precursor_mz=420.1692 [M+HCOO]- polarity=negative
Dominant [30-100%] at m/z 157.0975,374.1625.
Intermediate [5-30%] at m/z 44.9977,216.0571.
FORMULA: C18H22FN5O3
FRAGMENTS: 374.1625 C18H21FN5O3-
SMILES: COCC(=O)N1CCN(C(=O)NCc2ccc(-n3ccnc3)c(F)c2)CC1
INSTRUMENT: Orbitrap ID-X
COLLISION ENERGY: NCE 20%
